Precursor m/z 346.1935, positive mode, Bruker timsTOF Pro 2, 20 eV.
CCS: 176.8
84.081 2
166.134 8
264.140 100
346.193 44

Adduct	[M+H]+
Neutral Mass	345.1853
Formula	C19H24FN3O2
Fragments	264.140 C15H19FNO2+
Smiles	c1(C)cnn(CC2CCCN2C(=O)CCc2ccc(OC)c(F)c2)c1
